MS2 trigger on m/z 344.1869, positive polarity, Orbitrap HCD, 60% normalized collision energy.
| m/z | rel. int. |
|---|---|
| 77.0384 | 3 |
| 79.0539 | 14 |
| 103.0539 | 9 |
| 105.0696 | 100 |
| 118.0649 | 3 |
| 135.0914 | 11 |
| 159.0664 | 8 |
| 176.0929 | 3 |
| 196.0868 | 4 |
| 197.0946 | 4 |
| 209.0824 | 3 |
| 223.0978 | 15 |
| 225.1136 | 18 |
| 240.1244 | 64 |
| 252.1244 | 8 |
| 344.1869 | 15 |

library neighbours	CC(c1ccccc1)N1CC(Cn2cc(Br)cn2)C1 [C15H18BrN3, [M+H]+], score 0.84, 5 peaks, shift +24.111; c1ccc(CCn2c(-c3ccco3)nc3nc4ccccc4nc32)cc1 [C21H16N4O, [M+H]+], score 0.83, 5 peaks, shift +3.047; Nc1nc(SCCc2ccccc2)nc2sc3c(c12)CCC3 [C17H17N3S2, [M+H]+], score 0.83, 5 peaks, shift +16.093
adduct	[M+H]+
formula	C21H21N5
smiles	C(CNc1nnc(C)c2c(C)n(-c3ccccc3)nc12)c1ccccc1
